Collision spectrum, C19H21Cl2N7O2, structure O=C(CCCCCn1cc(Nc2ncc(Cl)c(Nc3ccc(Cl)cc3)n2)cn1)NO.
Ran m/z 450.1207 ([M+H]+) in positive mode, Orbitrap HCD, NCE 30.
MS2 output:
| m/z | rel. int. | ion |
|---|---|---|
| 69.0697 | 307 | C5H9+ |
| 255.0201 | 209 | C10H9Cl2N4+ |
| 267.0200 | 273 |  |
| 294.0314 | 379 |  |
| 321.0417 | 214 | C13H11Cl2N6+ |
| 417.0993 | 193 | C19H19Cl2N6O+ |
| 432.1102 | 999 | C19H20Cl2N7O+ |
| 450.1204 | 212 | C19H22Cl2N7O2+ |
